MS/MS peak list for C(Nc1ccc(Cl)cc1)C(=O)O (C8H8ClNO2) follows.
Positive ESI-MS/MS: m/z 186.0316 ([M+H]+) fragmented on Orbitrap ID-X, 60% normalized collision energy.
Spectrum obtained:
strong (>30%): 140.027 [C7H7ClN+] 127.019 [C6H6ClN+] 105.058 [C7H7N+] 104.050 [C7H6N+] 112.008 [C6H5Cl+] 95.049
medium (5-30%): 129.011 75.023 [C6H3+] 77.039 [C6H5+]
